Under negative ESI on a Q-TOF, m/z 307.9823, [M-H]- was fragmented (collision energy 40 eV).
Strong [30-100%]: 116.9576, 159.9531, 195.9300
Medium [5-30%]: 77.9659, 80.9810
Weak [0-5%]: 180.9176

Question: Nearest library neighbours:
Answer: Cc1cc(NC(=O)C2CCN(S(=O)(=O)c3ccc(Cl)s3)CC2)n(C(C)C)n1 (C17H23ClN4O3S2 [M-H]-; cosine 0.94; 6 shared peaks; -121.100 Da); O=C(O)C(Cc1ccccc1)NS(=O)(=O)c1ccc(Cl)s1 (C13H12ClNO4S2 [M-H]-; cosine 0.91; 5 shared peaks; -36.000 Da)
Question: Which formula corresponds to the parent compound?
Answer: C10H12ClNO4S2
Question: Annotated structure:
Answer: O=C(O)C1(NS(=O)(=O)c2ccc(Cl)s2)CCCC1
